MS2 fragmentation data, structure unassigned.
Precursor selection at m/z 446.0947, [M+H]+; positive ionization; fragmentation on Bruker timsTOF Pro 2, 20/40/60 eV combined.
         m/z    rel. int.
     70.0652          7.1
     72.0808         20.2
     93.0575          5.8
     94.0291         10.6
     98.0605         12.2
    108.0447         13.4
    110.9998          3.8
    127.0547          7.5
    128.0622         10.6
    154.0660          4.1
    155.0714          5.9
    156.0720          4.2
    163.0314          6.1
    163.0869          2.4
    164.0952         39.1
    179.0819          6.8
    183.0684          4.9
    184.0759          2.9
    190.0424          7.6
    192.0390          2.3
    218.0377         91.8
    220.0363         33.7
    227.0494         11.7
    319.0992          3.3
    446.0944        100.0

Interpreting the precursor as [M+H]+ gives M = 446.0947 - 1.0073, i.e. 445.0874 Da.
Accurate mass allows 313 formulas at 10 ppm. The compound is C21H20ClN3O4S (+2.5 ppm, 13 rings plus double bonds).
Candidate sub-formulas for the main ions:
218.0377 C10H8N3OS+, loss of C11H13ClO3
190.0424 C11H9ClN+, loss of C10H12N2O4S
108.0447 C6H6NO+, loss of C15H15ClN2O3S
98.0605 C5H8NO+, loss of C16H13ClN2O3S
94.0291 C5H4NO+, loss of C16H17ClN2O3S
72.0808 C4H10N+, loss of C17H11ClN2O4S
70.0652 C4H8N+, loss of C17H13ClN2O4S; pyrrolinium (proline/pyrrolidine immonium)
We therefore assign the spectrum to c1cc(Oc2ccccc2Cl)ccc1NS(=O)(=O)c1c[nH]c(C(=O)N2CCCC2)c1, a compound of formula C21H20ClN3O4S.
